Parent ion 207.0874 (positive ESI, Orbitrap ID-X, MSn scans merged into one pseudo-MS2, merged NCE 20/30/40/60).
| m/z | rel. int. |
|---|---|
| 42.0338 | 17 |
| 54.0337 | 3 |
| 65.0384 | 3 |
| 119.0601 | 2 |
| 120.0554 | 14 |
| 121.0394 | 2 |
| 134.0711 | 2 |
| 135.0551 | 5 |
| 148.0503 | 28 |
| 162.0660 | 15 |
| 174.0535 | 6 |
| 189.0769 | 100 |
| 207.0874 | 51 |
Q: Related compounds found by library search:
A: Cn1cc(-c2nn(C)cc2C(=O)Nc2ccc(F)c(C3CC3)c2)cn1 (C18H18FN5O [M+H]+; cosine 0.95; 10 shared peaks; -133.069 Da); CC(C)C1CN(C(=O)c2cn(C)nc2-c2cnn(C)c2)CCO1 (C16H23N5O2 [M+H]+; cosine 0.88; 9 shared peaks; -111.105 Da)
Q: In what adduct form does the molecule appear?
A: [M+H]+
Q: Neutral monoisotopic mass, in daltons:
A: 206.0804
Q: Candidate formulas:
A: C9H18OS2 (+1.0 ppm), C9H10N4O2 (-1.2 ppm)
Q: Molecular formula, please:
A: C9H10N4O2
Q: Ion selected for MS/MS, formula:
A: C9H11N4O2+
Q: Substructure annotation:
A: carboxylic acid, pyrazole
Q: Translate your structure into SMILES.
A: Cn1cc(-c2nn(C)cc2C(=O)O)cn1
